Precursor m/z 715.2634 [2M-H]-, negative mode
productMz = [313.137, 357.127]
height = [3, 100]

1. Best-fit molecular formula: C19H22N2O3S
2. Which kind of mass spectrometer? Bruker timsTOF Pro 2
3. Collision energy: 40 eV
4. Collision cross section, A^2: 258.6
